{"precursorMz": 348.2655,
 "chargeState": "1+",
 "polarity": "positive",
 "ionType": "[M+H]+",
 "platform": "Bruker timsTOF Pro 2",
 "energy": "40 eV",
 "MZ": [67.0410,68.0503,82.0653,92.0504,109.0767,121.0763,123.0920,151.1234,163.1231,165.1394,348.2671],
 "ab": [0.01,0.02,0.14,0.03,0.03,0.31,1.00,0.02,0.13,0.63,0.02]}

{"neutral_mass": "347.2573", "precursor_ion": "C20H34N3O2+", "formula": "C20H33N3O2", "smiles": "CC(C)N(C)c1ccc(CN2CCC(OC3CCOCC3)CC2)cn1"}
